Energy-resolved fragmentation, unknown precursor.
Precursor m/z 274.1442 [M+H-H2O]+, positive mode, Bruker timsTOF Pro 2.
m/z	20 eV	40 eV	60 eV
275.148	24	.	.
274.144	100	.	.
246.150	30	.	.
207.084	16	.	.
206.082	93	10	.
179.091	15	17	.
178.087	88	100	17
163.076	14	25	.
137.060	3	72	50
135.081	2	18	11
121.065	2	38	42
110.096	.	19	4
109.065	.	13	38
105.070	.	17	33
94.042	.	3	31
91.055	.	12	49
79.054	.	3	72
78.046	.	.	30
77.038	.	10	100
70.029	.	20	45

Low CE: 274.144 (C16H20NO3+) most intense. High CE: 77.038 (C6H5+) most intense.
Question: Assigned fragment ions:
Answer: 246.150 C15H20NO2+, 206.082 C11H12NO3+, 178.087 C10H12NO2+, 163.076 C10H11O2+, 137.060 C8H9O2+, 135.081 C9H11O+, 121.065 C8H9O+, 110.096 C7H12N+
Question: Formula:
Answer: C16H21NO4
Question: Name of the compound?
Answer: 2-cyclopropyl-2-hydroxy-1-(8-methoxy-2,3,4,5-tetrahydro-1,4-benzoxazepin-4-yl)propan-1-one
Question: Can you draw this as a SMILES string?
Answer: COc1ccc2c(c1)OCCN(C(=O)C(C)(O)C1CC1)C2
